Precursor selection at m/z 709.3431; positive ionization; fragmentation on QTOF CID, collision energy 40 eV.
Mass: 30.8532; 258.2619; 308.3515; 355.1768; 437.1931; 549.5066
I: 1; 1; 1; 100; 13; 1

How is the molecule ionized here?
[2M+H]+
Which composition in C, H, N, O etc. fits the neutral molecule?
C19H22N4O3
Fragment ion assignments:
355.1768 C19H23N4O3+
